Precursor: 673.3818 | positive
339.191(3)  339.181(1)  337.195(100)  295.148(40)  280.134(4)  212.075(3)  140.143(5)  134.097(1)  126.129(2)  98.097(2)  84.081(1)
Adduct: [2M+H]+
Formula: C18H28N2O2S
Fragments: 212.075 C10H14NO2S+, 140.143 C9H18N+
Smiles: CCS(=O)(=O)c1ccc(N2CCC3CCC(C2)N3C(C)C)cc1
Name: 3-[4-(ethanesulfonyl)phenyl]-9-(propan-2-yl)-3,9-diazabicyclo[4.2.1]nonane
Instrument: Bruker timsTOF Pro 2
Collision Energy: 60 eV
Ccs: 264.3
